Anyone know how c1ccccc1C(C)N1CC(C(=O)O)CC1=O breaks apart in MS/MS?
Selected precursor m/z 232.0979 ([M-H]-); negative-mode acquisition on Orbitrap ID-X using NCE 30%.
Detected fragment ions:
{40.019  0.090 C2H2N- / 99.008  0.078 C4H3O3- / 118.066  0.242 C8H8N- / 146.061  0.164 C9H8NO- / 188.107  0.785 C12H14NO- / 202.087  0.213 C12H12NO2- / 232.097  1.000 C13H14NO3-}
